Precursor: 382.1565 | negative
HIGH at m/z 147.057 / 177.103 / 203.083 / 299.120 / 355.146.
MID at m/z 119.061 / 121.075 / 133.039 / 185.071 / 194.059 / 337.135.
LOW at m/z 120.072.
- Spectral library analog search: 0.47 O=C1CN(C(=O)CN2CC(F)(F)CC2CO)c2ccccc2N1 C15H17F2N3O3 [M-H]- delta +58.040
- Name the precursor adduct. [M-H]-
- Formula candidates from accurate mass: C18H26ClF4NO (-0.3 ppm), C24H21N3O2 (+1.0 ppm), C18H26ClN3O4 (+6.8 ppm); 82 CHNOPSFCl formulas within 10 ppm
- Provide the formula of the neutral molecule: C24H21N3O2
- Give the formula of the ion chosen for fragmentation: C24H20N3O2-
- Exercise: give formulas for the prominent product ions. 299.120 C20H15N2O-; 203.083 C11H11N2O2-; 177.103 C10H13N2O-
- What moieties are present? amide; nitrile; benzene ring
- What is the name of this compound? 2'-cyano-N-(3-methyl-4-propanamidophenyl)-[1,1'-biphenyl]-2-carboxamide
- Annotation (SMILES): CCC(=O)Nc1ccc(NC(=O)c2ccccc2-c2ccccc2C#N)cc1C
- Which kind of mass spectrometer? Bruker timsTOF Pro 2
- Energy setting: 40 eV
- CCS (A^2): 199.5
